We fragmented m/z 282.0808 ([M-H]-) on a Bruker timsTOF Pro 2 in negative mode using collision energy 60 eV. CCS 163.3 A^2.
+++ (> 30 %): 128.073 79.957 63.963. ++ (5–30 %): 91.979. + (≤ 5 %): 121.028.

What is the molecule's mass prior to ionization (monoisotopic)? 283.0878. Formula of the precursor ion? C13H16NO4S-. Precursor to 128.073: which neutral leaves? C7H6O2S. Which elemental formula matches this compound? C13H17NO4S. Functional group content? carboxylic acid, sulfonamide, benzene ring, piperidine. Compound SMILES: O=C(O)C1CCN(S(=O)(=O)Cc2ccccc2)CC1.
